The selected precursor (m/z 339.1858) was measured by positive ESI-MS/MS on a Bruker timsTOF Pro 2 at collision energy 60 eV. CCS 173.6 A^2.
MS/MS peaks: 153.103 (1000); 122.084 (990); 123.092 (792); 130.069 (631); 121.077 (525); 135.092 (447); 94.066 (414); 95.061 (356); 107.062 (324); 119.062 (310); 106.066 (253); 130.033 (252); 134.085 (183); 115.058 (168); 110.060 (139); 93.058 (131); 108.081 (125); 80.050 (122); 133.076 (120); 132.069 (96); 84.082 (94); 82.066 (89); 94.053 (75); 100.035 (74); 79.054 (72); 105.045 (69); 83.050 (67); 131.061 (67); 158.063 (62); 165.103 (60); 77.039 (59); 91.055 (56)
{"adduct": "[M+H]+", "formula": "C16H26N4O2S", "smiles": "CSC1CCN(C(=O)NCC2CCOC2c2ccnn2C)CC1"}
